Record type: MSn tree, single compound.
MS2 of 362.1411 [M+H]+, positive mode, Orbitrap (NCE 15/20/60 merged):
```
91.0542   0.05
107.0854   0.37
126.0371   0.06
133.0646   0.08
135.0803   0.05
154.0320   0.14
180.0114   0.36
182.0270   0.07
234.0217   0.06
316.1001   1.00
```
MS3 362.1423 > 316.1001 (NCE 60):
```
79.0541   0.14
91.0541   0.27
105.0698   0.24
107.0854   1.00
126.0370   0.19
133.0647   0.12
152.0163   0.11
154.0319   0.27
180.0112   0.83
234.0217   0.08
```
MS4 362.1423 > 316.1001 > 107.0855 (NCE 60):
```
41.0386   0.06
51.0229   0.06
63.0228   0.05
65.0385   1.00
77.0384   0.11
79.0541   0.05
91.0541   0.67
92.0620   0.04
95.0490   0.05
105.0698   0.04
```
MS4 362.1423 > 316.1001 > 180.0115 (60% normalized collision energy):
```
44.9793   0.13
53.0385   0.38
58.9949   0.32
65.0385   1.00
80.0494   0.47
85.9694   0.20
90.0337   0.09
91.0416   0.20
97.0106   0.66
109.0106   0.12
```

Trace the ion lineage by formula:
C19H24NO4S+ -(C2H6O)-> C17H18NO3S+ -(C9H7NO3S)-> C8H11+
C19H24NO4S+ -(C2H6O)-> C17H18NO3S+ -(C9H12O)-> C8H6NO2S+
formula: C19H23NO4S
smiles: C(=O)(OCC)c1c(N2C(=O)C3CC(C)=C(C)CC3C2=O)sc(C)c1C
